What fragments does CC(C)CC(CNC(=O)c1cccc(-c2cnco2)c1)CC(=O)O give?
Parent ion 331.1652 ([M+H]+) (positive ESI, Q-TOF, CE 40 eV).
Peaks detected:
++ (5-30%) at m/z 89.0392,116.0503,117.0340.
+++ (30-100%) at m/z 144.0453,172.0401.
Collision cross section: 183.6
